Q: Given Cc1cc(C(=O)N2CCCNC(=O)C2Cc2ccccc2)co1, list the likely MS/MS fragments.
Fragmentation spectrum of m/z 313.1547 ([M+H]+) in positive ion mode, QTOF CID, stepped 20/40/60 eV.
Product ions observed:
abundant (> 30 %)	285.160 [C17H21N2O2+] 166.087 [C9H12NO2+] 109.029 [C6H5O2+]
less abundant (5–30 %)	313.155 [C18H21N2O3+] 134.097 [C9H12N+] 105.070 [C8H9+]
low abundance (≤ 5 %)	160.113 [C11H14N+] 81.033 [C5H5O+]
